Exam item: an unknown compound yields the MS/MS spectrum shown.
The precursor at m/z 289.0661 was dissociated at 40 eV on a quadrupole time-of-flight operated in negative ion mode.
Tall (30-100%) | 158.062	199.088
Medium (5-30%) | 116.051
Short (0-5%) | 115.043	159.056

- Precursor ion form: [M-H]-
- Anyone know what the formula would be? C14H14N2O3S
- Tentative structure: O=C(NC1(C(=O)O)CCSC1)c1ccc2[nH]ccc2c1
